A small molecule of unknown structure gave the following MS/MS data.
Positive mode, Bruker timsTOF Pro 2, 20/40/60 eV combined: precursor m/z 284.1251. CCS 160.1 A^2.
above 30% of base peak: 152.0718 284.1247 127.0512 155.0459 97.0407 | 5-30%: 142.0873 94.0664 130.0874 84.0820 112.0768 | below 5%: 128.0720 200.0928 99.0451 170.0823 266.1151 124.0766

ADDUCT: [M+H]+
FORMULA: C12H17N3O5
GROUPS: carboxylic acid; amide; piperidine
SMILES: Cc1noc(COCC(=O)N2CCCC(C(=O)O)C2)n1
